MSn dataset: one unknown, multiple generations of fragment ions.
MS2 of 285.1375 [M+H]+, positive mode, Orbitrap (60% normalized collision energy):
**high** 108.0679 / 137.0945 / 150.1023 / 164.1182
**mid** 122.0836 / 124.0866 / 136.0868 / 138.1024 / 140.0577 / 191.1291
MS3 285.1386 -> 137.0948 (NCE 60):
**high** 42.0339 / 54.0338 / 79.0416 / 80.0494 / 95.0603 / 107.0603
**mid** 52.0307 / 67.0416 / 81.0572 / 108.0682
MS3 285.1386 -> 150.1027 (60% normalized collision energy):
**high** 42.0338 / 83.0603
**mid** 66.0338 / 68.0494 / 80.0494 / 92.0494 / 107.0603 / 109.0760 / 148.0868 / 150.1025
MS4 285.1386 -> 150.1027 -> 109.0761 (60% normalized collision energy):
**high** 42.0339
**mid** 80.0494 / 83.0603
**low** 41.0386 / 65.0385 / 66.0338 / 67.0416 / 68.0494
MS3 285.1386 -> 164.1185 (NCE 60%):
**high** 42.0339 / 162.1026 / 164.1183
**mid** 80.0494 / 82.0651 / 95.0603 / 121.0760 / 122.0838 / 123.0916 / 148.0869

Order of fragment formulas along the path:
C12H21N4O2S+ -(C5H10NO2S)-> C7H11N3+
C12H21N4O2S+ -(C4H9NO2S)-> C8H12N3+ -(C2H3N)-> C6H9N2+
C12H21N4O2S+ -(C3H7NO2S)-> C9H14N3+
Question: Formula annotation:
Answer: C12H20N4O2S
Question: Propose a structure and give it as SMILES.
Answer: CCS(=O)(=O)N1CCN(c2cc(C)nc(C)n2)CC1
